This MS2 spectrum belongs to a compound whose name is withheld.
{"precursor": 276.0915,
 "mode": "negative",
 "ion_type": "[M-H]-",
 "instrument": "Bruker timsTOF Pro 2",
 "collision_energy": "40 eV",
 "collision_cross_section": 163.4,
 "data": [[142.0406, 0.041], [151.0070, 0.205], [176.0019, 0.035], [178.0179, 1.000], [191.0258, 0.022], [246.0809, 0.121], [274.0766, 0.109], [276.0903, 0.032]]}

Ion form [M-H]-; neutral M computed as 276.0915 + 1.0073 = 277.0988.
27 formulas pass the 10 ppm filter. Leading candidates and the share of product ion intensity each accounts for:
C14H16ClN3O +2.1 ppm, 99%
C13H16N3O2P +2.8 ppm, 99%
C12H12FN5O2 +4.6 ppm, 99%
C14H16ClN3O and C13H16N3O2P explain the fragments about equally well. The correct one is C14H16ClN3O (+2.1 ppm, RDBE 8).
Sub-formulas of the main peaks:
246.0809 C13H13ClN3-, loss of formaldehyde (CH2O)
178.0179 C8H5ClN3-, loss of C6H10O
176.0019 C8H3ClN3-, loss of C6H12O
142.0406 C8H4N3-, loss of C6H11ClO
Fragment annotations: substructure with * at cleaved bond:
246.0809 *C1(CCNc2ncnc3cc(Cl)ccc23)CC1
178.0179 *Nc1ncnc2cc(Cl)ccc12
176.0019 *Nc1ncnc2cc(Cl)ccc12
142.0406 *Nc1ncnc2cc(*)ccc12
Here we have (1-{2-[(7-chloroquinazolin-4-yl)amino]ethyl}cyclopropyl)methanol, C14H16ClN3O, whose SMILES is OCC1(CCNc2ncnc3cc(Cl)ccc23)CC1.
Isomeric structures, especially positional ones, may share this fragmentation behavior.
